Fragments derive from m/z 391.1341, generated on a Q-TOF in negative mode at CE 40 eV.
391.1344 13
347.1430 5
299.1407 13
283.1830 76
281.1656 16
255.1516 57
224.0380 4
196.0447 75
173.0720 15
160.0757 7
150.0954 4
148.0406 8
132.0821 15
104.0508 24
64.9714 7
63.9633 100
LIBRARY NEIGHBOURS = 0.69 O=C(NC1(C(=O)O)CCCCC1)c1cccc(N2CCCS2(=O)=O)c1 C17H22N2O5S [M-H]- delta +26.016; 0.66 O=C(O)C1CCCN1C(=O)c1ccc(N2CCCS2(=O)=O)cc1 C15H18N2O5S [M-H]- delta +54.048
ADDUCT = [M-H]-
FORMULA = C19H24N2O5S
PRECURSOR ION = C19H23N2O5S-
SMILES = O=C(O)C1CC2CCCCC2N1C(=O)c1ccc(N2CCCS2(=O)=O)cc1
NAME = 1-[4-(1,1-dioxo-1lambda6,2-thiazolidin-2-yl)benzoyl]-octahydro-1H-indole-2-carboxylic acid
